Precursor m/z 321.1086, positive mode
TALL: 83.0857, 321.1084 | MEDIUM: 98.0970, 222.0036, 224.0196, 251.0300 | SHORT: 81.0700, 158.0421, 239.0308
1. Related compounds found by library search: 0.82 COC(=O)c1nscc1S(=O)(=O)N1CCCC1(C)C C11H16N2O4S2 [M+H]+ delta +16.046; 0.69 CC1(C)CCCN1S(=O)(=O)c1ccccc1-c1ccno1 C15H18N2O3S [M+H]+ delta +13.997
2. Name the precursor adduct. [M+H]+
3. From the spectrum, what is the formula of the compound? C13H18F2N2O3S
4. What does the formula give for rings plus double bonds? 5
5. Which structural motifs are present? sulfonamide, pyridine, pyrrolidine
6. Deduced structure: CC1(C)CCCN1S(=O)(=O)c1cccnc1OCC(F)F
7. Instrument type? Bruker timsTOF Pro 2
8. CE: 20 eV
9. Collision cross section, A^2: 157.4
